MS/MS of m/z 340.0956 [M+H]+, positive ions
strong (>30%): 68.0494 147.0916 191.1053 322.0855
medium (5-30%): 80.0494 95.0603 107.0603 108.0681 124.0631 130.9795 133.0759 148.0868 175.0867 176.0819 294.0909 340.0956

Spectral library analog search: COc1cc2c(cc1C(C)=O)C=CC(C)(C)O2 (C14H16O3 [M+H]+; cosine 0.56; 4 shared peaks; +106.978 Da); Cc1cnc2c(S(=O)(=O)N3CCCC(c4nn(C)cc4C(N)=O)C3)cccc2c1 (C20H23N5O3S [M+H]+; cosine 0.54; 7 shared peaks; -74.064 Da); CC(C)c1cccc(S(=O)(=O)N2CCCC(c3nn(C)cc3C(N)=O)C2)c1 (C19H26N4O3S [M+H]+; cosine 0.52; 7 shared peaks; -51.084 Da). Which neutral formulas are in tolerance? C12H19FNO7P (0.0 ppm), C14H17N3O5S (-1.7 ppm), C9H17F4N3O4S (+2.2 ppm), C13H20F2NO3PS (+4.0 ppm), C10H10F5N7O (+4.8 ppm); 43 CHNOPSFCl formulas within 5 ppm. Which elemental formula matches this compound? C14H17N3O5S. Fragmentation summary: 322.0855 C14H16N3O4S+; 191.1053 C10H13N3O+; 68.0494 C4H6N+. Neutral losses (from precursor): H2O (water) to 322.0855. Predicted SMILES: Cn1cc(C(=O)O)c(C2CCCN(S(=O)(=O)c3ccoc3)C2)n1. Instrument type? Orbitrap ID-X, MSn scans merged into one pseudo-MS2. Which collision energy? NCE 20/30/40/60 merged.
